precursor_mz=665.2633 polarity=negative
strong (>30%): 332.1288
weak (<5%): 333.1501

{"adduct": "[2M-H]-", "neutral_mass": "333.1356", "formula": "C16H20ClN5O", "fragments": "332.1288 C16H19ClN5O-", "instrument": "Bruker timsTOF Pro 2", "collision_energy": "20 eV", "ccs": "253.6"}
